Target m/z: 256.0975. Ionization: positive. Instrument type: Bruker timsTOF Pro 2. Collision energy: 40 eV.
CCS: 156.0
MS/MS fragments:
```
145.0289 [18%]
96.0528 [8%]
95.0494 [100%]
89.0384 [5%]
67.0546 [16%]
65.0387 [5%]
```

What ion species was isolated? [M+H-H2O]+. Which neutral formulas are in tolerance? C10H18F3NO2S (-0.9 ppm), C15H15NO4 (+2.5 ppm), C7H20ClN5O2S (-6.7 ppm), C8H12FN7O3 (+8.1 ppm), C12H19NO4S (-9.9 ppm); 25 CHNOPSFCl formulas within 10 ppm. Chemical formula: C15H15NO4. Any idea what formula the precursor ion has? C15H14NO3+. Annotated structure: O=C(NC1CCCC1C(=O)O)c1cc2ccccc2o1.
